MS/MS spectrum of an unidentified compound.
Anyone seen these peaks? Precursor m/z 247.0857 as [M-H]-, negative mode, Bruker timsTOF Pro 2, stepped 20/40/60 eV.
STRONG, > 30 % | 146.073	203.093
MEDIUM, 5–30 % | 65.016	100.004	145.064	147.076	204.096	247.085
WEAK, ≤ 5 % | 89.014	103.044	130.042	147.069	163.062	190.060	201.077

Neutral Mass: 248.0909
Fragments: 203.093 C10H11N4O-, 146.073 C8H8N3-, 100.004 C3H2NO3-
Formula: C11H12N4O3
Smiles: Cc1cc(C)n2ncc(C(=O)NCC(=O)O)c2n1
